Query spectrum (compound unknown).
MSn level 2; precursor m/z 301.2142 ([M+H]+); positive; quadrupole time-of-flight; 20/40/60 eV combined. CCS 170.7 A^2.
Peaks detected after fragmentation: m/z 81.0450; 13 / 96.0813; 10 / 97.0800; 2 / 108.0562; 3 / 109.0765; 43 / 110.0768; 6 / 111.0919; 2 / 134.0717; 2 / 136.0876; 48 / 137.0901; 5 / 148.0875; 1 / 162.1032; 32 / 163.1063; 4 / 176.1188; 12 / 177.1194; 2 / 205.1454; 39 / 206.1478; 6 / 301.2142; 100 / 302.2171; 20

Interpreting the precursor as [M+H]+ gives M = 301.2142 - 1.0073, i.e. 300.2069 Da.
Mass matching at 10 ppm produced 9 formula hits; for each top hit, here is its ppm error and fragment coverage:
C13H25FN6O -1.5 ppm, 47%
C16H24N6 +2.3 ppm, 82%
C15H29ClN4 -3.8 ppm, 27%
C15H28N2O4 +6.7 ppm, 27%
C13H28N6S -9.0 ppm, 47%
Most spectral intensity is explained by C16H24N6; it sits at +2.3 ppm with RDBE 8.
Which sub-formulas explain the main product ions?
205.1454 C11H17N4+, loss of C5H8N2
176.1188 C10H14N3+, loss of C6H11N3
162.1032 C9H12N3+, loss of C7H13N3
136.0876 C7H10N3+, loss of C9H15N3
109.0765 C6H9N2+, loss of C10H16N4
96.0813 C6H10N+, loss of C10H15N5
81.0450 C4H5N2+, loss of C12H20N4
Possible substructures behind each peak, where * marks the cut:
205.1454 *CN1CCCC(c2nnc3n2CCC3)C1
109.0765 *Cc1nccn1CC
96.0813 *CN1CCCC(*)C1
Identity: 1-[(1-ethyl-1H-imidazol-2-yl)methyl]-3-{5H,6H,7H-pyrrolo[2,1-c][1,2,4]triazol-3-yl}piperidine, C16H24N6, structure CCn1ccnc1CN1CCCC(c2nnc3n2CCC3)C1.
